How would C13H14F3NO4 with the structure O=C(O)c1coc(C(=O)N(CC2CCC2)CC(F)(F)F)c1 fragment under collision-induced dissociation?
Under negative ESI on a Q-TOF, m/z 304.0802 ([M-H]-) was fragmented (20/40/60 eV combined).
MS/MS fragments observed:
220.079(999)
260.091(355)
152.016(183)
192.047(68)
144.046(64)
132.009(50)
116.051(48)
172.041(38)
103.007(36)
151.008(32)
123.013(32)
304.080(30)
110.025(28)
172.077(28)
240.085(27)
76.019(25)
104.014(24)
192.083(24)
200.072(22)
102.000(22)
Collision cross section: 172.5
